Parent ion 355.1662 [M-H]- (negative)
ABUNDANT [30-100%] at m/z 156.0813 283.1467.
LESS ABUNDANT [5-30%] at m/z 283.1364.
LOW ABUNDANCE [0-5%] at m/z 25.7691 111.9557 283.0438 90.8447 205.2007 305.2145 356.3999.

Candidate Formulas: C20H24N2O4 (-0.4 ppm), C16H31F2O2PS (-4.4 ppm), C18H29FN2S2 (-6.0 ppm), C8H21F5N8O2 (+7.6 ppm), C13H24ClF3N6 (+8.9 ppm); 60 CHNOPSFCl formulas within 10 ppm
Formula: C20H24N2O4
Precursor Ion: C20H23N2O4-
Fragments: 283.1467 C17H19N2O2-, 156.0813 C11H10N-
Rdbe: 10
Smiles: Cc1ccc2nc(C)c(C(=O)N(CCC(=O)O)C3CCOCC3)cc2c1
Instrument: Bruker timsTOF Pro 2
Collision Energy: 40 eV
Ccs: 198.8
